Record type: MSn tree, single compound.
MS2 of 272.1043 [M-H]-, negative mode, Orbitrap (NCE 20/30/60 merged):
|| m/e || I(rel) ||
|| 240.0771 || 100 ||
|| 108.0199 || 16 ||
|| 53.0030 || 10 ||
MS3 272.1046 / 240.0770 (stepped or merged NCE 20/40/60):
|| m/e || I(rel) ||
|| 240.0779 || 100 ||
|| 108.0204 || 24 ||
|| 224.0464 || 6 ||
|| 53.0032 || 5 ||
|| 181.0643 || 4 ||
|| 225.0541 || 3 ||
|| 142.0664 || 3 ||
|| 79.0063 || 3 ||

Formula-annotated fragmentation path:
C14H14N3O3-, minus CH4O gives C13H10N3O2-
Which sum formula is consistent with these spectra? C14H15N3O3
Proposed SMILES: COC(=O)c1[nH]ncc1NC(=O)C(C)c1ccccc1
